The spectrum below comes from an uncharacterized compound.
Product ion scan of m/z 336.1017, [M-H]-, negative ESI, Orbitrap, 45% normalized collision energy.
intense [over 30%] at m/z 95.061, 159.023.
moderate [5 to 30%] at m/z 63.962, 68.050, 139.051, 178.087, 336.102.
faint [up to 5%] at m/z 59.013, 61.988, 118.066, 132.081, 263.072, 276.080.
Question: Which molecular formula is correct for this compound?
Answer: C15H19N3O4S
Question: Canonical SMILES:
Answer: Cc1cnn(C)c1S(=O)(=O)Nc1ccc(CCCC(=O)O)cc1
